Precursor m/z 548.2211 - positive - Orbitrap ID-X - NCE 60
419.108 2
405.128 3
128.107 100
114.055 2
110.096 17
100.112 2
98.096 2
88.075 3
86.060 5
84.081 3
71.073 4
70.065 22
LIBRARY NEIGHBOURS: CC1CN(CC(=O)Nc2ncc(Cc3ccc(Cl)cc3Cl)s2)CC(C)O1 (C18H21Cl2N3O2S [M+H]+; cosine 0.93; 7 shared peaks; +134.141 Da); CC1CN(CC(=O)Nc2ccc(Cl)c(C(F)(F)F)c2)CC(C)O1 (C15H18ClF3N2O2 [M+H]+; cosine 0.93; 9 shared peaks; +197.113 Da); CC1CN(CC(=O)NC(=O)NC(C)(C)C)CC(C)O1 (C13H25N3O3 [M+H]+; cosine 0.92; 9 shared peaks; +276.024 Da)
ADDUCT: [M+H]+
FORMULA: C30H33N3O5S
CLASS: Benzothiopyrans / 1-benzothiopyrans
SMILES: CC1CN(CC(=O)Nc2ccc3c(c2)Cc2cccc(-c4cc(=O)cc(N5CCOCC5)o4)c2S3)CC(C)O1
